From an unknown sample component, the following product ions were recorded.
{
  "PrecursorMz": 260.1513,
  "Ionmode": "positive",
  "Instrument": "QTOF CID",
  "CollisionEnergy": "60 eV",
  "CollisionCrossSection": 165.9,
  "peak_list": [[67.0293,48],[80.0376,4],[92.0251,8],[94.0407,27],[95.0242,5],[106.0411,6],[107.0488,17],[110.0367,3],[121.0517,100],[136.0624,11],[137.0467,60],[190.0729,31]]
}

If [M+H]+ is correct, the neutral compound is 260.1513 - 1.0073 = 259.1440 Da.
Candidates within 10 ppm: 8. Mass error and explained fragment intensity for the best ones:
C13H17N5O +2.8 ppm, 100%
C11H22N3O2P -3.6 ppm, 86%
C12H21NO5 +7.9 ppm, 72%
Top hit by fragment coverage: C13H17N5O [+2.8 ppm, RDBE 8]
Taking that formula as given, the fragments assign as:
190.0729 C8H8N5O+, loss of C5H10
136.0624 C5H6N5+, loss of C8H12O
121.0517 C5H5N4+, loss of C8H13NO
95.0242 C4H3N2O+, loss of C9H15N3
94.0407 C4H4N3+, loss of C9H14N2O
92.0251 C4H2N3+, loss of C9H16N2O
80.0376 C4H4N2+, loss of C9H14N3O
67.0293 C3H3N2+, loss of C10H15N3O
Substructure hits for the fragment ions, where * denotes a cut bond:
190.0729 *C(C)c1nc(-c2cc(N)ncn2)no1
95.0242 *c1noc(C(*)C)n1
94.0407 *c1cc(N)ncn1
92.0251 *c1cc(N)ncn1
Answer: 6-[5-(1-cyclopentylethyl)-1,2,4-oxadiazol-3-yl]pyrimidin-4-amine; C13H17N5O; CC(c1nc(-c2cc(N)ncn2)no1)C1CCCC1
